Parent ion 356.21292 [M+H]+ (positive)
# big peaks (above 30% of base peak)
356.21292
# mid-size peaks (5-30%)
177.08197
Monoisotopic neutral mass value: 355.2060. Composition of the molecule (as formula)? C21H26FN3O. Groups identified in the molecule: amide; benzene ring; imidazole; aryl fluoride. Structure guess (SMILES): Cn1c(CCNC(=O)C23CC4CC(CC(C4)C2)C3)nc2ccc(F)cc21. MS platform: Orbitrap ID-X. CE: NCE 20%.
